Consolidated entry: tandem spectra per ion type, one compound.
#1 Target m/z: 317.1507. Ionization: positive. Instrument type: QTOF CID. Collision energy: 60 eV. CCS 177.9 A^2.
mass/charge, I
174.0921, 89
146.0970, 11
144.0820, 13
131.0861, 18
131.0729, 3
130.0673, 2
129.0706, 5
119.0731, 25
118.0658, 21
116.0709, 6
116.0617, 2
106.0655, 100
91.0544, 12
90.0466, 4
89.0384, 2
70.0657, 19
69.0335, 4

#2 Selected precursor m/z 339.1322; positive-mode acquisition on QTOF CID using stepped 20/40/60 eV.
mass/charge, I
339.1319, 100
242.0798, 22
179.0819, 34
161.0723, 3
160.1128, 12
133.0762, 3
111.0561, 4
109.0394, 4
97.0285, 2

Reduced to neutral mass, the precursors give 316.1434 from 317.1507 as [M+H]+; 316.1430 from 339.1322 as [M+Na]+.
Which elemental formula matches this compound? C17H20N2O4
Fragment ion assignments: from the [M+H]+ precursor, 174.0921 C11H12NO+, 119.0731 C8H9N+, 118.0658 C8H8N+, 106.0655 C7H8N+, 70.0657 C4H8N+
In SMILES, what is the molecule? O=C(O)C1CCCN1C(=O)Cc1ccc(N2CCCC2=O)cc1
Which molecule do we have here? 1-{2-[4-(2-oxopyrrolidin-1-yl)phenyl]acetyl}pyrrolidine-2-carboxylic acid
